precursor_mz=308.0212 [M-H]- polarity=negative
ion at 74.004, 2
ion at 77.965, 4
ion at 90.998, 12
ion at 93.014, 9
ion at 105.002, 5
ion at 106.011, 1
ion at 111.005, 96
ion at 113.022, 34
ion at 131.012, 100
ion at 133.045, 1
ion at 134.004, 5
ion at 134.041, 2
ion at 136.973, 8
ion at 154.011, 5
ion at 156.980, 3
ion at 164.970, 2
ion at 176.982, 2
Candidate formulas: C11H10F3NO4S (+0.7 ppm), C8H8F5NO6 (+4.2 ppm), C10H8FN7S2 (+5.9 ppm); 72 CHNOPSFCl formulas within 10 ppm
State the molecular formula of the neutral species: C11H10F3NO4S
Which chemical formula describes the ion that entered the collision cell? C11H9F3NO4S-
Assigned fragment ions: 131.012 C6H2F3-; 111.005 C6HF2-; 105.002 C3H5O2S-; 93.014 C6H2F-; 90.998 C6F-
Write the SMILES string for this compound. O=C(O)C1CCN(S(=O)(=O)c2ccc(F)c(F)c2F)C1
Instrument: Bruker timsTOF Pro 2
Collision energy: 60 eV
Collision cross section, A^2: 156.8
